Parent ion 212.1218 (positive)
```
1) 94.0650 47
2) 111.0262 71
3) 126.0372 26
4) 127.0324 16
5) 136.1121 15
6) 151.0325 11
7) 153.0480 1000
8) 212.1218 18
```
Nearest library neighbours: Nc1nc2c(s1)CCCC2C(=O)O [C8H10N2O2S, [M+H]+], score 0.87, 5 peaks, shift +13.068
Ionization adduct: [M+H]+
What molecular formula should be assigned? C10H17N3S
Tentative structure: C1Cc2nc(N)sc2CC1NCCC
Instrument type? Orbitrap ID-X
Which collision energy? NCE 30%
